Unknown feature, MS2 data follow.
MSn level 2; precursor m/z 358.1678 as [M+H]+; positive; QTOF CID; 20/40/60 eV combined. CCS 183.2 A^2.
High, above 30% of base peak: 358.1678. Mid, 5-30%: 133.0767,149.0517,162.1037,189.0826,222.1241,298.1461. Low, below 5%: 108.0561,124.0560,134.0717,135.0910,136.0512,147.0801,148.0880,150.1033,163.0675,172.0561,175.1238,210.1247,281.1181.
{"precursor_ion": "C18H21FN5O2+", "fragments": "298.1461 C16H17FN5+, 222.1241 C11H16N3O2+, 189.0826 C11H10FN2+, 149.0517 C8H6FN2+, 134.0717 C7H8N3+", "formula": "C18H20FN5O2", "rdbe": "11", "groups": "amide; methoxy; aniline nitrogen; nitrile; benzene ring; piperidine; pyrazole", "smiles": "COCC(=O)Nc1c[nH]nc1C1CCCN(c2cccc(F)c2C#N)C1"}
